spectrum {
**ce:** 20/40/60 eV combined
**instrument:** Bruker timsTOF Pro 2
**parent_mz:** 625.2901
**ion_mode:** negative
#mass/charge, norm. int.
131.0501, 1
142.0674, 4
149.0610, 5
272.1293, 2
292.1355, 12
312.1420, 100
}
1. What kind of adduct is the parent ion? [2M-H]-
2. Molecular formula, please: C16H21F2NO3
3. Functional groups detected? amide; phenol; alcohol; benzene ring
4. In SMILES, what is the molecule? O=C(NC(CO)Cc1ccc(O)cc1)C1CCCC(F)(F)C1
